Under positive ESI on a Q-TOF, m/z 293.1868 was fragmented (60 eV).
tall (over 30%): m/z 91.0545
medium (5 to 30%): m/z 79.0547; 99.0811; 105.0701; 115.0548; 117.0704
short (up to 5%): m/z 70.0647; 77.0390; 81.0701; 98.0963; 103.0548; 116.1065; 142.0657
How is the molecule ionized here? [M+H]+. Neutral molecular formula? C16H24N2O3. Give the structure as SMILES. CC(NC(=O)NC(CO)Cc1ccccc1)C1CCCO1.
